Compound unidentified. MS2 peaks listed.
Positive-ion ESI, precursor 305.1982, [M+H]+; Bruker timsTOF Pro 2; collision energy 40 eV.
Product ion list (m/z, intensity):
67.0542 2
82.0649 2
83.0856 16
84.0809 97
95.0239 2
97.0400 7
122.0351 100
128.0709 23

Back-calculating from [M+H]+, 305.1982 - 1.0073 yields a neutral mass of 304.1909 Da.
14 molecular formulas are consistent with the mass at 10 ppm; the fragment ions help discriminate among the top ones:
C14H29N2O3P -2.2 ppm, 99%
C15H29ClN2O2 -2.7 ppm, 96%
C16H24N4O2 +3.3 ppm, 100%
Result: C16H24N4O2 explains the most MS/MS signal at +3.3 ppm, RDBE 7.
Working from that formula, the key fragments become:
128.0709 C6H10NO2+, loss of C10H15N3
122.0351 C5H4N3O+, loss of C11H21NO
97.0400 C4H5N2O+, loss of C12H20N2O
84.0809 C5H10N+, loss of C11H15N3O2; tetrahydropyridinium (piperidine type)
83.0856 C6H11+, loss of C10H14N4O2
Substructure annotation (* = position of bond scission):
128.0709 *OC1CCN(C(*)=O)CC1
122.0351 *C(=O)Nc1ccncn1
84.0809 *C1CCN(*)CC1
83.0856 *CC1CCCC1
Solution: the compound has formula C16H24N4O2 and SMILES O=C(Nc1ccncn1)N1CCC(OCC2CCCC2)CC1.
